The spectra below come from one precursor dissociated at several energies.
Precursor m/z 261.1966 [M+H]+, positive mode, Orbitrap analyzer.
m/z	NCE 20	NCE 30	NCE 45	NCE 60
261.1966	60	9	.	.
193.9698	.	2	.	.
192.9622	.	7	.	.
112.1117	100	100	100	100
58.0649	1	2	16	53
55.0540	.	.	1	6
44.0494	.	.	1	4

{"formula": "C16H24N2O", "smiles": "Cc1cccc(C)c1NC(=O)CN1CCCCCC1", "name": "Pincainide"}
